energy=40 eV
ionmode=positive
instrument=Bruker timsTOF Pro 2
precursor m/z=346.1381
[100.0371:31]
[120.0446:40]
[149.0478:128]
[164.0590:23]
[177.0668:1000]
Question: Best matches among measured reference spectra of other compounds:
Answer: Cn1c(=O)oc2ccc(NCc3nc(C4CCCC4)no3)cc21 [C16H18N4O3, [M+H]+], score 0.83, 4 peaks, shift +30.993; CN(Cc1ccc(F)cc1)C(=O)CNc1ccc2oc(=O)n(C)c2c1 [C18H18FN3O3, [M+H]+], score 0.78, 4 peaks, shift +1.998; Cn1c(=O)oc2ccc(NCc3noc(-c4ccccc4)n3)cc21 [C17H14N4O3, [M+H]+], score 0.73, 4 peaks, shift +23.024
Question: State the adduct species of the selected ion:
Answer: [M+H]+
Question: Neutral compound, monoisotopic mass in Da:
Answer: 345.1300
Question: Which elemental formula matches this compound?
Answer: C15H18F3N3O3
Question: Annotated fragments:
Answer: 120.0446 C7H6NO+; 100.0371 C2H5F3N+
Question: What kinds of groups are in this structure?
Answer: amide, aniline nitrogen, benzene ring, trifluoromethyl
Question: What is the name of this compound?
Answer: 2-[(3-methyl-2-oxo-2,3-dihydro-1,3-benzoxazol-5-yl)amino]-N-(propan-2-yl)-N-(2,2,2-trifluoroethyl)acetamide
Question: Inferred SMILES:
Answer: CC(C)N(CC(F)(F)F)C(=O)CNc1ccc2oc(=O)n(C)c2c1
